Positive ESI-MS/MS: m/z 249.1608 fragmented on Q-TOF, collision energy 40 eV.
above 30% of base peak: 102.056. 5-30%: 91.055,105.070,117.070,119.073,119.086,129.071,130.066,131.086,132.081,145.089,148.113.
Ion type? [M+H]+. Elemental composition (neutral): C14H20N2O2. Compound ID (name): 1-[3-(4-ethylphenyl)piperazin-1-yl]-2-hydroxyethan-1-one. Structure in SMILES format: CCc1ccc(C2CN(C(=O)CO)CCN2)cc1.
